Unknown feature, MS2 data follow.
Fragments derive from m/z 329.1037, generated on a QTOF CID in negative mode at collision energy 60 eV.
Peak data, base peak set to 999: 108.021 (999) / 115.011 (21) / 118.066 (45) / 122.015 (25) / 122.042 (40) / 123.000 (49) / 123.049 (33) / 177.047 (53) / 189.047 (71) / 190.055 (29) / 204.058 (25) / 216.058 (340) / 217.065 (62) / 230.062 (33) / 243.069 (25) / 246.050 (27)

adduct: [M-H]-
formula: C14H14F4N4O
groups: amide, aniline nitrogen, benzene ring, pyrazole, trifluoromethyl, aryl fluoride
smiles: CN(C)c1ccc(C(=O)Nc2cnn(CC(F)(F)F)c2)cc1F
